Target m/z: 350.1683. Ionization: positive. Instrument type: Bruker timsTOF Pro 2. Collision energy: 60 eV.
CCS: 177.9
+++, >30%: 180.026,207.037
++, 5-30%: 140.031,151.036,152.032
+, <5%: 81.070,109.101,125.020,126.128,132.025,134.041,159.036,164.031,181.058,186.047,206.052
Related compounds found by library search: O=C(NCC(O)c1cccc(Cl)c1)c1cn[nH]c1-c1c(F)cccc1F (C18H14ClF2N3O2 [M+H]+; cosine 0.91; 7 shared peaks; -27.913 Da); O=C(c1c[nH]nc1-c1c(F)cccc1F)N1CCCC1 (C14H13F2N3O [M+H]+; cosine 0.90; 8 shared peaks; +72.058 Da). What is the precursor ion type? [M+H]+. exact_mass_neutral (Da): 349.1602. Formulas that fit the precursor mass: C18H21F2N3O2 (+2.4 ppm), C18H24FN3OS (-4.0 ppm), C11H24N7O4P (-4.9 ppm), C13H27F3NO4P (-5.6 ppm); 52 CHNOPSFCl formulas within 10 ppm. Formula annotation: C18H21F2N3O2. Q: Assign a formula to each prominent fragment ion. 207.037 C10H5F2N2O+, 206.052 C10H6F2N3+, 109.101 C8H13+. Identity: 3-(2,6-difluorophenyl)-N-(2,2,5,5-tetramethyloxolan-3-yl)-1H-pyrazole-4-carboxamide. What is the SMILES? CC1(C)CC(NC(=O)c2c[nH]nc2-c2c(F)cccc2F)C(C)(C)O1.
